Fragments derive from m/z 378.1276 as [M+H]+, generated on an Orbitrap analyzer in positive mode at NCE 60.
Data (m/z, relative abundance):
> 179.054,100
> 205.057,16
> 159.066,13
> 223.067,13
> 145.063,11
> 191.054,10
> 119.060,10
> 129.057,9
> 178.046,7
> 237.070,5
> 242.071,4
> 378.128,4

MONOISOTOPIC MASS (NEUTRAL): 377.1200. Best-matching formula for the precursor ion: C19H14F2N7+. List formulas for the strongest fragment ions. 179.054 C10H7F2N+; 178.046 C10H6F2N+. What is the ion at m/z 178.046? C10H6F2N+. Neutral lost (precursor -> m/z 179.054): C9H7N6. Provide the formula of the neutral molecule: C19H13F2N7. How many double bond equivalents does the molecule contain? 16. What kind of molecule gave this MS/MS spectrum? Organoheterocyclic compounds / Quinolines and derivatives. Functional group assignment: benzene ring, pyridine, pyrazole. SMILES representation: Cn1cc(-c2ccc3nnc(C(F)(F)c4ccc5ncccc5c4)n3n2)cn1.
